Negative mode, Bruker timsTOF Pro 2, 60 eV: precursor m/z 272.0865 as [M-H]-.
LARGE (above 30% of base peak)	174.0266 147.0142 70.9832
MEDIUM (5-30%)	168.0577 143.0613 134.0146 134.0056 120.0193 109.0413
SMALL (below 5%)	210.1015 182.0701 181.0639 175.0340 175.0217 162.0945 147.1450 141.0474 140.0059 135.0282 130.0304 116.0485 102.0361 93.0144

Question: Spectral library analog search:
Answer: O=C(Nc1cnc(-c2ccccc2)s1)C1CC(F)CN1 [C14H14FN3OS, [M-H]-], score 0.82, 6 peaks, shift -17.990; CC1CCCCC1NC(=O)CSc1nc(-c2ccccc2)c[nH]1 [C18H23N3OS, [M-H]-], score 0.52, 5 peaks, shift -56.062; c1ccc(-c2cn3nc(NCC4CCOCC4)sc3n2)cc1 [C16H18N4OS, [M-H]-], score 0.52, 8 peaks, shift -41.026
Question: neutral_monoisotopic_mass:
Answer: 273.0936
Question: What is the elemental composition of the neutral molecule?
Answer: C14H15N3OS
Question: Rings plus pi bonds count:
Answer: 9
Question: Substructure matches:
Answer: amide; secondary amine; benzene ring; pyrrolidine; thiazole
Question: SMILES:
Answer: O=C(Nc1cnc(-c2ccccc2)s1)C1CCCN1
